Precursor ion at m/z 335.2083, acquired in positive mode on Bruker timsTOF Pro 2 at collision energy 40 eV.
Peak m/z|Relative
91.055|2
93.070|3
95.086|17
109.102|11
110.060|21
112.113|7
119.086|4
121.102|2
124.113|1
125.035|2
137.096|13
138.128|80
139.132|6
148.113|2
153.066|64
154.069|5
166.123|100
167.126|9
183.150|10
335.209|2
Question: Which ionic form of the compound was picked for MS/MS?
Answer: [M+H]+
Question: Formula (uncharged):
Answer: C17H26N4O3
Question: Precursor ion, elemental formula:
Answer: C17H27N4O3+
Question: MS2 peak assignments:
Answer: 166.123 C10H16NO+; 153.066 C7H9N2O2+; 138.128 C9H16N+
Question: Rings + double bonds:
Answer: 7
Question: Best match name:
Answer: N-[(1-ethyl-2,4-dioxo-1,2,3,4-tetrahydropyrimidin-5-yl)methyl]-2-azaspiro[4.5]decane-4-carboxamide
Question: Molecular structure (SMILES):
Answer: C1CCCC2(C1)CNCC2C(=O)NCc1cn(CC)c(=O)[nH]c1=O
